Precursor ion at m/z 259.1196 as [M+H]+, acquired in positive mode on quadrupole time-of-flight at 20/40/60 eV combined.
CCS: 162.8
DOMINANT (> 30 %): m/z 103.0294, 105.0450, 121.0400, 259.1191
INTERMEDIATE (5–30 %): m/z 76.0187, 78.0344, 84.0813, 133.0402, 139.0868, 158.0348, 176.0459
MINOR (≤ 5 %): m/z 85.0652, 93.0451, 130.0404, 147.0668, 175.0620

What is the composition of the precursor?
C13H15N4O2+
m/z 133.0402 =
C7H5N2O+
Name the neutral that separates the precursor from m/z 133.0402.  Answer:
C6H10N2O
So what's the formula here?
C13H14N4O2
Double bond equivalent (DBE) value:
9
Library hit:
1-[(5-tert-butyl-1,2,4-oxadiazol-3-yl)methyl]-6-oxo-1,6-dihydropyridine-3-carbonitrile
Please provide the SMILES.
CC(C)(C)c1nc(Cn2cc(C#N)ccc2=O)no1
